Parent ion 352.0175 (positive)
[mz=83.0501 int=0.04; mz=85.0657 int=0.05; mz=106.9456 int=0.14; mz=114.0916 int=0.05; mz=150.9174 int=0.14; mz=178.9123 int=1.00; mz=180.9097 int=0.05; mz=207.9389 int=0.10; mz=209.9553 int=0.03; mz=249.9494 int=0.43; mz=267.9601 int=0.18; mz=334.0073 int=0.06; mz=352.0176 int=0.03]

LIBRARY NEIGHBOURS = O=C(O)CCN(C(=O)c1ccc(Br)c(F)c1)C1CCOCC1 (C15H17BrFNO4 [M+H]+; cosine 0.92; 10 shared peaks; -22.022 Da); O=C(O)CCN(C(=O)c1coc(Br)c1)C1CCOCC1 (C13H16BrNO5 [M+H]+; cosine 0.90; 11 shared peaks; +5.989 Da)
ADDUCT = [M+H]+
NEUTRAL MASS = 351.0099
FORMULA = C13H15Cl2NO4S
FRAGMENTS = 267.9601 C8H8Cl2NO3S+, 249.9494 C8H6Cl2NO2S+, 207.9389 C6H4Cl2NOS+, 178.9123 C5HCl2OS+, 150.9174 C4HCl2S+
SMILES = O=C(O)CCN(C(=O)c1cc(Cl)sc1Cl)C1CCOCC1
NAME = 3-[1-(2,5-dichlorothiophen-3-yl)-N-(oxan-4-yl)formamido]propanoic acid
INSTRUMENT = Bruker timsTOF Pro 2
COLLISION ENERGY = 20/40/60 eV combined
CCS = 172.1
